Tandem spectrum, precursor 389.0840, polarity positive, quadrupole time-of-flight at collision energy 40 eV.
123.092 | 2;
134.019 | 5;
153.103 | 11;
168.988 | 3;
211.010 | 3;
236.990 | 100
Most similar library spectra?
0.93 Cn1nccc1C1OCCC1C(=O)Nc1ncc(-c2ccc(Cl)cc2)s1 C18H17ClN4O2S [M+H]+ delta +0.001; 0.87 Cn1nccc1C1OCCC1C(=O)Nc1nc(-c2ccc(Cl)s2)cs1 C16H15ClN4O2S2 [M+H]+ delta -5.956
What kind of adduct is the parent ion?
[M+H]+
Neutral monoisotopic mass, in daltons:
388.0761
Possible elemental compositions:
C14H20Cl2F2N2O4 (-0.2 ppm), C18H17ClN4O2S (+1.7 ppm), C23H14ClFN2O (-3.0 ppm), C15H15ClF2N4O4 (+4.5 ppm), C12H21ClF4O5S (+8.5 ppm); 200 CHNOPSFCl formulas within 10 ppm
Which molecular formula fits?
C18H17ClN4O2S
In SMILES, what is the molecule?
Cn1nccc1C1OCCC1C(=O)Nc1nc(-c2ccc(Cl)cc2)cs1
